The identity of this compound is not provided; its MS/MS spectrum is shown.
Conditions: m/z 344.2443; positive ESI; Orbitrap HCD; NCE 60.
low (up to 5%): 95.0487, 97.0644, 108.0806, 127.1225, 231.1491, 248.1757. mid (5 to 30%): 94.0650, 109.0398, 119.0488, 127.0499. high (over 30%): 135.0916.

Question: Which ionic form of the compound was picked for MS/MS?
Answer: [M+H]+
Question: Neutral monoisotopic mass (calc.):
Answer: 343.2372
Question: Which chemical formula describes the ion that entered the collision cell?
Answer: C19H30N5O+
Question: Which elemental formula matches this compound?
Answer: C19H29N5O
Question: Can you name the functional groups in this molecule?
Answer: amide; pyrazole
Question: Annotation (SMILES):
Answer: N(C)(C(=O)c1cc(C)nn1C(CC)CC)C1CCCc2c1cnn2C
